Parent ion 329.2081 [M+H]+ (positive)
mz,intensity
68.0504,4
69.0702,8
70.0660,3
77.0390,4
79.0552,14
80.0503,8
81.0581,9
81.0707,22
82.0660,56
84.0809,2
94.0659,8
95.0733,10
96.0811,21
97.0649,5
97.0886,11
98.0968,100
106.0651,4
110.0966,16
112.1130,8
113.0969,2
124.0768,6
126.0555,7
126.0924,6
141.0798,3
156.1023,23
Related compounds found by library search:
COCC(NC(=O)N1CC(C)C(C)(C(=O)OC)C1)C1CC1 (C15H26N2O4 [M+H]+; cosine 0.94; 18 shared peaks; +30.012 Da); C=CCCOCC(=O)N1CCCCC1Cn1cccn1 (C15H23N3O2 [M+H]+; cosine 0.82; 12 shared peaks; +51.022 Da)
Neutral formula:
C16H28N2O5
Identify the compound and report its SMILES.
COC(=O)C1(C)CN(C(=O)NCC2(OC)CCOCC2)CC1C
Can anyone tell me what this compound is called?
methyl (3S,4S)-1-{[(4-methoxyoxan-4-yl)methyl]carbamoyl}-3,4-dimethylpyrrolidine-3-carboxylate
Instrument:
Bruker timsTOF Pro 2
Energy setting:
60 eV
CCS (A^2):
180.2
